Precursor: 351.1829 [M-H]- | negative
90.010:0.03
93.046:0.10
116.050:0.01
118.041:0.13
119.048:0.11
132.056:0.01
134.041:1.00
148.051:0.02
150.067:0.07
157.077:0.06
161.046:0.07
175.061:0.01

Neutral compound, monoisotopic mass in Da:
352.1899
Which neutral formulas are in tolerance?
C12H26ClFN8O (-0.1 ppm), C20H24N4O2 (+0.7 ppm), C16H30ClFN2O3 (-7.7 ppm), C18H34Cl2O2 (-9.7 ppm); 39 CHNOPSFCl formulas within 10 ppm
Proposed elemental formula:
C20H24N4O2
MS2 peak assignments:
161.046 C7H5N4O-, 157.077 C10H9N2-, 93.046 C5H5N2-
What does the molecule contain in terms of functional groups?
benzene ring; pyrazole
Inferred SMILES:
Cc1ccc(C2(c3noc(-c4cc(C(C)C)[nH]n4)n3)CCOCC2)cc1
Which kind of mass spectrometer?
Bruker timsTOF Pro 2
Collision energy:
60 eV
Collision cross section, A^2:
199.1
